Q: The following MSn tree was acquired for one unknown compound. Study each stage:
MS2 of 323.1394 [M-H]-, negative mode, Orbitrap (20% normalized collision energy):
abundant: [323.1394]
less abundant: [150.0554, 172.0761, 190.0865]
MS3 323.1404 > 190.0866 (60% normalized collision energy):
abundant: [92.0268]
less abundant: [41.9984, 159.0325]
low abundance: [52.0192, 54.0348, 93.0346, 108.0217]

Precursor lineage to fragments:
C19H19N2O3- -(C8H7NO)-> C11H12NO2-
Q: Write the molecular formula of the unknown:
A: C19H20N2O3
Q: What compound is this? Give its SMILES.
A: COc1cccc(C(=O)NC2CCC(=O)NC2c2ccccc2)c1
